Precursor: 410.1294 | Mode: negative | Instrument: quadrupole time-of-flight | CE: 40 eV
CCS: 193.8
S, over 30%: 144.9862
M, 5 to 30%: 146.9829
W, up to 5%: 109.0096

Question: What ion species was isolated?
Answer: [M-H]-
Question: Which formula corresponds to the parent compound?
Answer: C19H23ClFN3O4
Question: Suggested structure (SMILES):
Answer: CC(Oc1ccc(F)cc1Cl)C(=O)NC1(c2nc(C(C)C)no2)CCOCC1
